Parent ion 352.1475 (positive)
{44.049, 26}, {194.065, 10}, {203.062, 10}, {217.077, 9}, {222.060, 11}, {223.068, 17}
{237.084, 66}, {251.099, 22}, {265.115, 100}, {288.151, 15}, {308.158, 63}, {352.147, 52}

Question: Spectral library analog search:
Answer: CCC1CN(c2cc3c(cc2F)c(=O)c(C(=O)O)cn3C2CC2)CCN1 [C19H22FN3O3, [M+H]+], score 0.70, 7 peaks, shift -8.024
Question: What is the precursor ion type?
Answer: [M+H]+
Question: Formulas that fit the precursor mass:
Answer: C17H19F2N3O3 (+2.2 ppm), C21H22NO2P (+4.0 ppm), C13H23F5NO2P (+4.5 ppm), C12H20ClF2N7O (+4.6 ppm), C15H16F3N7 (-4.9 ppm); 32 CHNOPSFCl formulas within 5 ppm
Question: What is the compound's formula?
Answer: C17H19F2N3O3
Question: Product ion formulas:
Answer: 308.158 C16H20F2N3O+; 265.115 C14H15F2N2O+; 237.084 C12H11F2N2O+
Question: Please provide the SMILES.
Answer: C(=O)(O)c1cn(CC)c2c(F)c(N3CCNC(C)C3)c(F)cc2c1=O
Question: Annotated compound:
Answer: lomefloxacin
Question: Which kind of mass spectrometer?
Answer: Orbitrap ID-X
Question: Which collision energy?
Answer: NCE 20/30/60 merged
